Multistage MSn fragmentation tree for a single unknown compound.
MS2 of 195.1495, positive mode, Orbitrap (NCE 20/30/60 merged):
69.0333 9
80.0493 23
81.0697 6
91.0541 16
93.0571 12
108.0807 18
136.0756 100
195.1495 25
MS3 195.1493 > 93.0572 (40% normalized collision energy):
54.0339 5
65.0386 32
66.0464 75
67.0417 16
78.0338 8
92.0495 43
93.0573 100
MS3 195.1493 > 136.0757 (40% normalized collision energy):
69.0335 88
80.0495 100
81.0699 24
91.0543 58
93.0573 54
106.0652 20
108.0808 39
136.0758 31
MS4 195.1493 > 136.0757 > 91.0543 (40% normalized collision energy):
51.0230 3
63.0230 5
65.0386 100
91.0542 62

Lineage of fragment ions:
C11H19N2O+ -(C5H12NO)-> C6H7N+
C11H19N2O+ -(C3H9N)-> C8H10NO+ -(CH3NO)-> C7H7+
Identify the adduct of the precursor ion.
[M]+
Best-fit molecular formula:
C11H19N2O+
Is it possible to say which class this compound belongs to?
N-alkylpyrrolidines
Give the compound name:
Oxotremorine M
Best-matching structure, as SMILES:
C[N+](C)(C)CC#CCN1CCCC1=O
